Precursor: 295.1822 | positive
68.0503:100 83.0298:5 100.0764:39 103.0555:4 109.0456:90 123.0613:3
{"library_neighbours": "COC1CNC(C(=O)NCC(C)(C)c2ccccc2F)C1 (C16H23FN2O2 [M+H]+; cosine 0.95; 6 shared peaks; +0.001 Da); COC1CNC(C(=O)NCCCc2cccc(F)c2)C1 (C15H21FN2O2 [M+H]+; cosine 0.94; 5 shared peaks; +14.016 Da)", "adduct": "[M+H]+", "neutral_mass": "294.1744", "candidate_formulas": "C16H23FN2O2 (+1.9 ppm), C15H28ClFO2 (-4.3 ppm), C19H22N2O (+5.8 ppm); 13 CHNOPSFCl formulas within 10 ppm", "formula": "C16H23FN2O2", "precursor_ion": "C16H24FN2O2+", "fragments": "109.0456 C7H6F+, 100.0764 C5H10NO+, 68.0503 C4H6N+", "smiles": "COC1CNC(C(=O)NCC(C)(C)c2cccc(F)c2)C1", "instrument": "Bruker timsTOF Pro 2", "collision_energy": "60 eV", "ccs": "170.7"}
